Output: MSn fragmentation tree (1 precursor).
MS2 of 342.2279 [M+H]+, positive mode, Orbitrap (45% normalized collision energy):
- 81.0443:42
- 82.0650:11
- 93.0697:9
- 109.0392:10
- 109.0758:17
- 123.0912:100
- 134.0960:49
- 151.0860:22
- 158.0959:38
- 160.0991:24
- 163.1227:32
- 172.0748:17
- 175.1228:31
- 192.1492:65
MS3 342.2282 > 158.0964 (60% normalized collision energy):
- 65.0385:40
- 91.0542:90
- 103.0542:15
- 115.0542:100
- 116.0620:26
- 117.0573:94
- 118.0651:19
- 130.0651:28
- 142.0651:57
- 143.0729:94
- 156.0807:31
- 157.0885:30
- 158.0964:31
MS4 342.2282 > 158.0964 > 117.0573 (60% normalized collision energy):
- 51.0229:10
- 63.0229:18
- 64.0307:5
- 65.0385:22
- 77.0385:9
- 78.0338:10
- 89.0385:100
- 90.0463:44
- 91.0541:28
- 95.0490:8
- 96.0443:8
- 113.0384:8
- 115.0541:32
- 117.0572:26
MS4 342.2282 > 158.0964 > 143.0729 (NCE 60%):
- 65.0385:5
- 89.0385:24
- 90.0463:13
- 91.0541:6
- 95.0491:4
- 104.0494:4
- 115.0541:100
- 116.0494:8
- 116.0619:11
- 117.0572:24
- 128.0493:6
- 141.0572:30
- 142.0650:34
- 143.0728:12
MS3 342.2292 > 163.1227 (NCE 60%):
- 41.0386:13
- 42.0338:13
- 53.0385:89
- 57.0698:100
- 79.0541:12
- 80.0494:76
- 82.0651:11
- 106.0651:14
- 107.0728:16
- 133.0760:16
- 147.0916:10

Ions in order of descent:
C19H28N5O+ -(C8H16N4O)-> C11H12N+ -(C3H5)-> C8H7N+
C19H28N5O+ -(C8H16N4O)-> C11H12N+ -(CH3)-> C10H9N+
C19H28N5O+ -(C9H13N3O)-> C10H15N2+
Which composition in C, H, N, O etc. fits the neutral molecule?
C19H27N5O
Annotated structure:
CC(C)n1ccc(CC(=O)N2CCc3nc(C(C)(C)C)ncc3C2)n1
